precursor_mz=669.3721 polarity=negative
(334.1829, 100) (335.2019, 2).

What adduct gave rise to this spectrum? [2M-H]-. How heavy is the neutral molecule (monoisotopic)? 335.1897. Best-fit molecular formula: C19H26FNO3. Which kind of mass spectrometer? Bruker timsTOF Pro 2. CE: 20 eV. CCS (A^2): 256.4.
